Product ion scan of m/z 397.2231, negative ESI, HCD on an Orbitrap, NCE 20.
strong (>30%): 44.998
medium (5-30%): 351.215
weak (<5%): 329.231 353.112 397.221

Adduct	[M+HCOO]-
Neutral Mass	352.2250
Candidate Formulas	C20H32O5 (-0.2 ppm), C16H28F4N4 (-0.3 ppm), C15H33ClN4O3 (+2.2 ppm), C21H36S2 (-2.7 ppm), C21H33FOS (+3.6 ppm); 14 CHNOPSFCl formulas within 5 ppm
Formula	C20H32O5
Fragments	44.998 CHO2-
Class	Lipids and lipid-like molecules > Prenol lipids > Sesquiterpenoids
Smiles	CC(=O)C=CC1C(C)(O)C(O)C(OC(C)=O)C2C(C)(C)CCCC21C
Name	Sterebin B
Reported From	Stevia rebaudiana
